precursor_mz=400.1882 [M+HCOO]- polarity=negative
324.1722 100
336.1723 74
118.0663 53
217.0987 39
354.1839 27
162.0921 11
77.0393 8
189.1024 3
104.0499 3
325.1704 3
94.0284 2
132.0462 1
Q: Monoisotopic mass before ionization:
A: 355.1896
Q: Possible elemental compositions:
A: C20H25N3O3 (+1.1 ppm), C18H27F2N3S (+1.8 ppm), C18H30NO4P (-3.5 ppm), C10H26FN9O2S (-4.0 ppm); 43 CHNOPSFCl formulas within 10 ppm
Q: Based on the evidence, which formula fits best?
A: C20H25N3O3
Q: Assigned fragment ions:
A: 354.1839 C20H24N3O3-; 336.1723 C20H22N3O2-; 324.1722 C19H22N3O2-; 217.0987 C12H13N2O2-; 118.0663 C8H8N-
Q: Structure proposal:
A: O=C(NCc1ccc(OC2CCCC2)nc1)NC(CO)c1ccccc1
Q: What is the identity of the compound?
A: 3-{[6-(cyclopentyloxy)pyridin-3-yl]methyl}-1-(2-hydroxy-1-phenylethyl)urea
Q: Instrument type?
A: Bruker timsTOF Pro 2
Q: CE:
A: stepped 20/40/60 eV
Q: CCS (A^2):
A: 209.1
